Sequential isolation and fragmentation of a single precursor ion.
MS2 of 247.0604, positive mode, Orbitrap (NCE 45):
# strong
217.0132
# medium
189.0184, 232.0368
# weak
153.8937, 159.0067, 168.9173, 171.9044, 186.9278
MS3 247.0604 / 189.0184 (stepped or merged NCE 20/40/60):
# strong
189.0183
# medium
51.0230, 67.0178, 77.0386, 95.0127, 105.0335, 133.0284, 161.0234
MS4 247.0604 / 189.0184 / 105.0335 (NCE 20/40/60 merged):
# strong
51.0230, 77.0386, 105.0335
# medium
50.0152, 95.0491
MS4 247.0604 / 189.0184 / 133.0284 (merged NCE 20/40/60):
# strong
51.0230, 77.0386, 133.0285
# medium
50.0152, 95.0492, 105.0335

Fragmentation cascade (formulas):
C13H11O5+, minus C3H6O gives C10H5O4+, minus C2O2 gives C8H5O2+
{"adduct": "[M+H]+", "formula": "C13H10O5", "np_class": "Shikimates and Phenylpropanoids > Coumarins", "smiles": "c1coc2c(OC)c3oc(=O)ccc3c(OC)c12", "name": "Isopimpinellin", "reported_from": "Apium graveolens, Toddalia asiatica and others"}
